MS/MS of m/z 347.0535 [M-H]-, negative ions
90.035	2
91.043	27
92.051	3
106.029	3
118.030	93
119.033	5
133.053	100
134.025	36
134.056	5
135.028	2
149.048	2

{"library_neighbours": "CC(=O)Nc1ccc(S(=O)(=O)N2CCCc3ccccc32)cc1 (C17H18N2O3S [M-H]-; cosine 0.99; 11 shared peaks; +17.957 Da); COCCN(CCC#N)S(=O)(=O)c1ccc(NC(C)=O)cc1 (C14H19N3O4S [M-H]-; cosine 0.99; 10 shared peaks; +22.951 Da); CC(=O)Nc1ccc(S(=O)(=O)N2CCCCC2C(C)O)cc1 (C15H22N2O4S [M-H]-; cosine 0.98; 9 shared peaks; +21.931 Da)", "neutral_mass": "348.0602", "formula": "C16H16N2O3S2", "precursor_ion": "C16H15N2O3S2-", "smiles": "CC(=O)Nc1ccc(S(=O)(=O)N2CCSc3ccccc32)cc1", "instrument": "Bruker timsTOF Pro 2", "collision_energy": "60 eV", "ccs": "178.3"}
